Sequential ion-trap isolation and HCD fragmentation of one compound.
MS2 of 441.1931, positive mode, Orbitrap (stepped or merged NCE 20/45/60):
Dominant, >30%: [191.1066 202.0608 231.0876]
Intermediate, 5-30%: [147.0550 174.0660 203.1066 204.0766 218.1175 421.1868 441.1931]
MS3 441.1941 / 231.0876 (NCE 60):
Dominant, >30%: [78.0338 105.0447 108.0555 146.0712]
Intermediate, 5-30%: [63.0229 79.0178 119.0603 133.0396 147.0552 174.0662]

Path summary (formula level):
C23H26FN4O4+, minus C12H15FO2 gives C11H11N4O2+
{"adduct": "[M+H]+", "formula": "C23H25FN4O4", "smiles": "COc1cc(OC)cc(C2(F)CCN(C(=O)c3ccc(=O)n(-c4cnn(C)c4)c3)CC2)c1"}
